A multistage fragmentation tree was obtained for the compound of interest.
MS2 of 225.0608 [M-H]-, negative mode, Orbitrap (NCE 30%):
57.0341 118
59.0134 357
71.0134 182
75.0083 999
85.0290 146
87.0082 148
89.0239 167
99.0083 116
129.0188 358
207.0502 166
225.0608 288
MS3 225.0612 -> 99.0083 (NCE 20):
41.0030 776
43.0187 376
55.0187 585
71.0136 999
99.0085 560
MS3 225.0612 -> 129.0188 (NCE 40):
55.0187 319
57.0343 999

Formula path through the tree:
C7H13O8- -(C3H10O5)-> C4H3O3-
C7H13O8- -(C2H8O4)-> C5H5O4-
1. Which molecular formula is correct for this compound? C7H14O8
2. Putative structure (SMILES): O=C(O)C(O)C(O)C(O)C(O)C(O)CO
3. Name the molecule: Glucoheptonic acid
